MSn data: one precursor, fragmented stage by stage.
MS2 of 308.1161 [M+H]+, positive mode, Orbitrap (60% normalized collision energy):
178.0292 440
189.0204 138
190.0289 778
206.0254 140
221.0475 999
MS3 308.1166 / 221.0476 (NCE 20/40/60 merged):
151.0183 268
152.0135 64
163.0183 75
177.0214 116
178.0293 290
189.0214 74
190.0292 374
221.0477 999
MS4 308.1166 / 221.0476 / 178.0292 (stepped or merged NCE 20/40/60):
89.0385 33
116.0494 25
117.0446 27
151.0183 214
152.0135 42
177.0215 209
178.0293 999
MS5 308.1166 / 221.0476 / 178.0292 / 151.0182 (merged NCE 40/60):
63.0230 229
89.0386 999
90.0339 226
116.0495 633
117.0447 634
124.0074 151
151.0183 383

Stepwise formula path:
C15H19ClN3O2+, minus C4H9NO gives C11H10ClN2O+, minus C2H3O gives C9H7ClN2+, minus CHN gives C8H6ClN+
formula	C15H18ClN3O2
name	3-[(3-chloro-6-methoxyquinolin-4-yl)amino]-2,2-dimethylpropanamide
smiles	c1(OC)ccc2ncc(Cl)c(NCC(C)(C)C(N)=O)c2c1
